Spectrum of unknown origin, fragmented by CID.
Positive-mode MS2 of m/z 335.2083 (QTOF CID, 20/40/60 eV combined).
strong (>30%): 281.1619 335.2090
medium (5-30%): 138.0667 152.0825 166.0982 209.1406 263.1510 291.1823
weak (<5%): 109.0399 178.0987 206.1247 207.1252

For [M+H]+ the neutral molecule weighs 335.2083 - 1.0073 = 334.2010.
The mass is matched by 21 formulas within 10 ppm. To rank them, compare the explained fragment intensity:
C17H26N4O3 +1.6 ppm, 98%
C11H27N8O2P +4.7 ppm, 95%
C10H23FN10O2 +6.2 ppm, 95%
C10H26N10OS -0.5 ppm, 93%
C17H26N4O3 was retained as the molecular formula: +1.6 ppm, RDBE 7, best fragment agreement.
Can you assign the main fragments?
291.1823 C15H23N4O2+, loss of C2H4O
281.1619 C13H21N4O3+, loss of C4H6
263.1510 C13H19N4O2+, loss of C4H8O
209.1406 C10H17N4O+, loss of C7H10O2
207.1252 C10H15N4O+, loss of C7H12O2
166.0982 C8H12N3O+, loss of C9H15NO2
152.0825 C7H10N3O+, loss of C10H17NO2
138.0667 C6H8N3O+, loss of C11H19NO2
109.0399 C5H5N2O+, loss of C12H22N2O2
Putative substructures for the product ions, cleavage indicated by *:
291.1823 *c1ccnc(N2CCCN(C(=O)C(*)OCC3CC3)CC2)n1
281.1619 *OC(C)C(=O)N1CCCN(c2nccc(OC)n2)CC1
263.1510 *C(C)C(=O)N1CCCN(c2nccc(OC)n2)CC1
209.1406 *N1CCCN(c2nccc(OC)n2)CC1
The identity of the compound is N1(C(=O)C(C)OCC2CC2)CCCN(c2nccc(OC)n2)CC1, formula C17H26N4O3.
